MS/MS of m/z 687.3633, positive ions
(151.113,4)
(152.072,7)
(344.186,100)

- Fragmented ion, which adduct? [2M+H]+
- Anyone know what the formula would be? C20H25NO4
- Ion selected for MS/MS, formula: C40H51N2O8+
- For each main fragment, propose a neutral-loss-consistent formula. 344.186 C20H26NO4+, 152.072 C8H10NO2+, 151.113 C10H15O+
- Functional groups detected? amide; alcohol; benzene ring
- Annotated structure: O=C(CC12CC3CC(CC(O)(C3)C1)C2)Nc1cccc2c1OCCO2
- Which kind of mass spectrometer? Bruker timsTOF Pro 2
- Collision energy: stepped 20/40/60 eV
- Collision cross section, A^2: 255.2
